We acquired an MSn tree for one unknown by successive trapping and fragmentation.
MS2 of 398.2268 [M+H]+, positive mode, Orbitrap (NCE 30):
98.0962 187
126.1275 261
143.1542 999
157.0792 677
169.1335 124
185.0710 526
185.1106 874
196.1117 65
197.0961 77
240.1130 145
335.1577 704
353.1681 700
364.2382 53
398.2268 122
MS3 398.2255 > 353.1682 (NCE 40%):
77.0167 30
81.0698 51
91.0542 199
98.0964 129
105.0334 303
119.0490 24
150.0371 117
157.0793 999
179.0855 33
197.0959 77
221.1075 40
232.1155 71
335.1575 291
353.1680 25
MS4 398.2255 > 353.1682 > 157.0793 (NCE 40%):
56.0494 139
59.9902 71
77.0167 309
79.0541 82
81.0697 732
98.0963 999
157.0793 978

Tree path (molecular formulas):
C23H32N3OS+ -(C2H7N)-> C21H25N2OS+ -(C14H12O)-> C7H13N2S+
Question: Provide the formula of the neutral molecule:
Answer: C23H31N3OS
Question: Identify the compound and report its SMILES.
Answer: CN(C)C1CCCCC1NC(=S)NC(c1ccccc1)C(O)c1ccccc1
